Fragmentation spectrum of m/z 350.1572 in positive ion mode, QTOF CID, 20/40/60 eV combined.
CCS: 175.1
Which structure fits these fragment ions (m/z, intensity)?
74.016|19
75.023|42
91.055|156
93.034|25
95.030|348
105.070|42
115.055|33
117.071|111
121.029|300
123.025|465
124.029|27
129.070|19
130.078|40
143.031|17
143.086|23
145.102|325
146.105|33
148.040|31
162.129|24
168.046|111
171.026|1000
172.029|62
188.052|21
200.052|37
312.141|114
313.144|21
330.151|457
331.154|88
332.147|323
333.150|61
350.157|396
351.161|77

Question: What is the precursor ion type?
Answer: [M+H]+
Question: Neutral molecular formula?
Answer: C19H21F2NO3
Question: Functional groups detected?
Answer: amide, alcohol, benzene ring
Question: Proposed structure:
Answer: CC(CO)(CNC(=O)c1ccccc1OC(F)F)Cc1ccccc1
